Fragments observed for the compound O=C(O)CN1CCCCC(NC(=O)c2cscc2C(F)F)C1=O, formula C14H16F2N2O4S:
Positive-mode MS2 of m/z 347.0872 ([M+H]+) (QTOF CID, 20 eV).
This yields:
142.087=14.3
160.987=9.8
170.082=19.1
273.087=15.8
307.075=30.1
327.082=100.0
329.077=20.7
347.088=16.0
Collision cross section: 172.3
